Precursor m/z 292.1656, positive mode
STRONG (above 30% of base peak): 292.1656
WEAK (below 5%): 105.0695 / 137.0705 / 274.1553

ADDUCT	[M+H]+
NEUTRAL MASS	291.1583
CANDIDATE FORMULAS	C15H21N3O3 (+0.1 ppm), C8H21N9OS (-2.2 ppm), C10H22ClN7O (+3.0 ppm), C12H22FN3O4 (-3.8 ppm); 7 CHNOPSFCl formulas within 5 ppm
FORMULA	C15H21N3O3
PRECURSOR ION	C15H22N3O3+
RDBE	7
SMILES	N1(C(=O)c2cc(C)nn2CC)CCC2(CC1)CC2C(=O)O
INSTRUMENT	Orbitrap ID-X
COLLISION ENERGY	NCE 15%
